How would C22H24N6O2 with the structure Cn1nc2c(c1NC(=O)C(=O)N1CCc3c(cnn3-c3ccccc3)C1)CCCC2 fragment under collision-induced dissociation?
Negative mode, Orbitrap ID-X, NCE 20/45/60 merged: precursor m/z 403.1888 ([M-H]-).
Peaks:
#Mass|I(rel)|annotation
150.103|1.000|C8H12N3-
403.189|0.883|C22H23N6O2-
105.045|0.301|C6H5N2-
135.080|0.225|C7H9N3-
198.103|0.116|C12H12N3-
171.092|0.055|C11H11N2-
142.066|0.039|C10H8N-
155.061|0.036|C10H7N2-
122.072|0.029|C6H8N3-
106.053|0.025|C6H6N2-
117.045|0.024|C7H5N2-
196.088|0.022|C12H10N3-
